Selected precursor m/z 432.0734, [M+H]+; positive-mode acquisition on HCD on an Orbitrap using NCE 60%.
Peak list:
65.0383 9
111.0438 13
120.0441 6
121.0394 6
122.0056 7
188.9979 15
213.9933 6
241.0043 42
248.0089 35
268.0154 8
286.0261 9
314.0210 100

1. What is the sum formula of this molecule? C19H12F3N5O2S
2. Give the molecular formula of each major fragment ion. 268.0154 C11H5F3N3S+, 248.0089 C11H4F2N3S+, 65.0383 C5H5+
3. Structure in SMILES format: s1cccc1-c1cc(C(F)(F)F)n2nc(C(=O)NN=Cc3cccc(O)c3)cc2n1
